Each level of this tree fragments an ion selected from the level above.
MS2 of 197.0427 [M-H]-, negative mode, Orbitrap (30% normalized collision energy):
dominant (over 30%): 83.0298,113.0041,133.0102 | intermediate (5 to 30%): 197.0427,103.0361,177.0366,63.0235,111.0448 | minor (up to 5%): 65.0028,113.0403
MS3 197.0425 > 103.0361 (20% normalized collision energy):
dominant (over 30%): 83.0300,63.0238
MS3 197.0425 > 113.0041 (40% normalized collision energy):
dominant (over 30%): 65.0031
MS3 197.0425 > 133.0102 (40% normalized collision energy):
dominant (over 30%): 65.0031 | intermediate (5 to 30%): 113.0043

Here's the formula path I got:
C7H8F3O3- -(C2H3FO3)-> C5H5F2-
C7H8F3O3- -(C2H6F2O)-> C5H2FO2-
C7H8F3O3- -(C2H5FO)-> C5H3F2O2-
formula: C7H9F3O3
smiles: CC1OCC(C(F)(F)F)C1C(=O)O
